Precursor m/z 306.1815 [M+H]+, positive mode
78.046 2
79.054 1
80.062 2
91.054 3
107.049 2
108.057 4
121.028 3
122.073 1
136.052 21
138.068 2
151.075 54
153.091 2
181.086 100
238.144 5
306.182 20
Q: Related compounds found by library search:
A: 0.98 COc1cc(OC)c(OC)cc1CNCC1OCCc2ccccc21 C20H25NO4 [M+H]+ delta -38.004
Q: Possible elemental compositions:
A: C16H23N3O3 (+0.9 ppm), C14H25F2N3S (+1.6 ppm), C13H24FN3O4 (-2.8 ppm), C11H24ClN7O (+3.7 ppm), C14H28NO4P (-4.5 ppm); 7 CHNOPSFCl formulas within 5 ppm
Q: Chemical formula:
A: C16H23N3O3
Q: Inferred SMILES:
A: COc1cc(OC)c(OC)cc1CNCCCn1ccnc1
Q: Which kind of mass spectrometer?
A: Orbitrap ID-X
Q: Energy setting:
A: stepped or merged NCE 15/20/60
